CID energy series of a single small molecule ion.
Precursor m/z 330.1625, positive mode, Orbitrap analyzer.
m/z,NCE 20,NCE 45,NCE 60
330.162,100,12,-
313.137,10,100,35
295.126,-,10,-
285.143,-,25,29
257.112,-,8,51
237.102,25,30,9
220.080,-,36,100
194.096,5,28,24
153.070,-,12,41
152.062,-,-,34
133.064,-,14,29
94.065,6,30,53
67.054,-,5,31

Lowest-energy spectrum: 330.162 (C18H24N3OS+) on top. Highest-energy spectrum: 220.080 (C12H14NOS+) on top.
Which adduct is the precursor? [M+H]+. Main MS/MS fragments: 313.137 C18H21N2OS+; 285.143 C17H21N2S+; 257.112 C15H17N2S+; 220.080 C12H14NOS+; 94.065 C6H8N+; 67.054 C5H7+. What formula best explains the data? C18H23N3OS. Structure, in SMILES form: CCCc1sc(N2CCCC(C(N)=O)C2)nc1-c1ccccc1.
